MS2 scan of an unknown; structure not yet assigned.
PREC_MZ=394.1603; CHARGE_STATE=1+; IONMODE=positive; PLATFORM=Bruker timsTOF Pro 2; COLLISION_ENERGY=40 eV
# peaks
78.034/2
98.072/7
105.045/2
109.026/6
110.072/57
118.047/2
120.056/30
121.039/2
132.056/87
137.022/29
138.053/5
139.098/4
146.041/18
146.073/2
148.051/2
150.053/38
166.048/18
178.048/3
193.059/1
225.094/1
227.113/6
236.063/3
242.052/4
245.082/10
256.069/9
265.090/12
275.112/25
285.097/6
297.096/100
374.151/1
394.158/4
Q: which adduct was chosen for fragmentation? [M+H]+
So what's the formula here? C17H18F3N7O
Q: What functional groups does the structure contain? tertiary amine, pyridine, pyrrolidine, trifluoromethyl
Suggested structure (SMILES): CCc1nc(CN2CCC(c3nc(-c4ccncc4)no3)(C(F)(F)F)C2)n[nH]1
